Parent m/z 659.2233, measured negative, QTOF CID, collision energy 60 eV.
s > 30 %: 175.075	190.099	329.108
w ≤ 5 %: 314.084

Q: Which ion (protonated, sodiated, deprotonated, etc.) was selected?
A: [2M-H]-
Q: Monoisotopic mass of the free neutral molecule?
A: 330.1150
Q: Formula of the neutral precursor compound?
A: C16H18N4O2S
Q: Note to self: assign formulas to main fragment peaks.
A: 329.108 C16H17N4O2S-; 190.099 C10H12N3O-
Q: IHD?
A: 10
Q: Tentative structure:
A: Cc1nc2c(c(C)c1CC(=O)NCc1cccs1)c(=O)[nH]n2C
